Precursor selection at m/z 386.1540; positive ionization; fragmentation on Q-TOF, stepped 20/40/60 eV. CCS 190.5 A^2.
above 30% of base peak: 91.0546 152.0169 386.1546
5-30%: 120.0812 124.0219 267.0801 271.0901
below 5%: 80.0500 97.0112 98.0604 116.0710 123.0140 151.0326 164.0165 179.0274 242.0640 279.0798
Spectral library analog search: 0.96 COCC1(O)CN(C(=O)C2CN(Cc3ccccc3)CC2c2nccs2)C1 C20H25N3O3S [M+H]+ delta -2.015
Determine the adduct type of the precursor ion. [M+H]+
Which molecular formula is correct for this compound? C20H23N3O3S
Formula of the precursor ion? C20H24N3O3S+
Characteristic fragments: 91.0546 = benzyl/tropylium
Notes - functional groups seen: carboxylic acid; amide; tertiary amine; benzene ring; pyrrolidine; thiazole
What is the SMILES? O=C(O)C1CCN(C(=O)C2CN(Cc3ccccc3)CC2c2nccs2)C1
